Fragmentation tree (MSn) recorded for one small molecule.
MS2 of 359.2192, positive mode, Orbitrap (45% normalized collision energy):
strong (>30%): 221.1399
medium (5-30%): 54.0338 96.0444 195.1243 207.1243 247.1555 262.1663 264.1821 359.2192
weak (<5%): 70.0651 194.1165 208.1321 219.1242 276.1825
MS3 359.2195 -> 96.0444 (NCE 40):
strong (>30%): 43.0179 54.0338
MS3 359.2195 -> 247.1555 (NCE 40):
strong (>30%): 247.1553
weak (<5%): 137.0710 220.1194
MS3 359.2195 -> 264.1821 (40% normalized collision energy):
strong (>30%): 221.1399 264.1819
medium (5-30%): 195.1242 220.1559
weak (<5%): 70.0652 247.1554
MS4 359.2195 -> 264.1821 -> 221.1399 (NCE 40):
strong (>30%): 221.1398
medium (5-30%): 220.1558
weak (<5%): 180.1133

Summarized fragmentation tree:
C18H27N6O2+ -(C13H21N5O)-> C5H6NO+
C18H27N6O2+ -(C5H8N2O)-> C13H19N4O+
C18H27N6O2+ -(C5H5NO)-> C13H22N5O+ -(C2H5N)-> C11H17N4O+
1. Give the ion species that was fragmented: [M+H]+
2. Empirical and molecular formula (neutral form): C18H26N6O2
3. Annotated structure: Cc1nc(N2CCOCC2)cc(N2CCN(Cc3cnoc3C)CC2)n1
